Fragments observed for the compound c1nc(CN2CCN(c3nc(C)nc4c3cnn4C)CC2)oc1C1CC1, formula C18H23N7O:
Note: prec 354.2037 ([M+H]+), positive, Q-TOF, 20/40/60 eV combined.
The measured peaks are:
intense: 122.060 [C7H8NO+]	190.109 [C9H12N5+]	216.125 [C11H14N5+]	354.205 [C18H24N7O+] | moderate: 67.055 [C5H7+]	82.065 [C5H8N+]	147.067 [C7H7N4+]	164.094 [C7H10N5+]	245.151 [C12H17N6+] | faint: 65.039 [C5H5+]	80.050 [C5H6N+]	149.082 [C7H9N4+]	163.096	176.093 [C8H10N5+]	188.093 [C9H10N5+]
Collision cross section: 191.6
